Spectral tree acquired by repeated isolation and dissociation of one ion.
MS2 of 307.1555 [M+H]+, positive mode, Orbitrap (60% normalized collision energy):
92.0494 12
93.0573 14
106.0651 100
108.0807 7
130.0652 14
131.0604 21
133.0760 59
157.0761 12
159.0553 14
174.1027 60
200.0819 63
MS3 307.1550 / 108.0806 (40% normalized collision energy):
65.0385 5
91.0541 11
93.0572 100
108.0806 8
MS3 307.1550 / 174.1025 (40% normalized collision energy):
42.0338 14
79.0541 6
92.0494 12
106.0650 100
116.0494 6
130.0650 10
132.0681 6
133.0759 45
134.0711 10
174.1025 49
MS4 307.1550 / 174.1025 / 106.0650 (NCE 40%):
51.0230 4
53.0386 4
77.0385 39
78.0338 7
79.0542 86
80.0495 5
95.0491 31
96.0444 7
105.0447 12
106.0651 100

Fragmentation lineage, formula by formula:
C18H19N4O+, minus C11H9N3O gives C7H10N+
C18H19N4O+, minus C8H7NO gives C10H12N3+, minus C3H4N2 gives C7H8N+
Q: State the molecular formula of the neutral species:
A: C18H18N4O
Q: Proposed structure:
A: Cc1ccc(NC(=O)Nc2cc(C)nn2-c2ccccc2)cc1
Q: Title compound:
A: N-(4-methylphenyl)-N'-(3-methyl-1-phenyl-1H-pyrazol-5-yl)urea
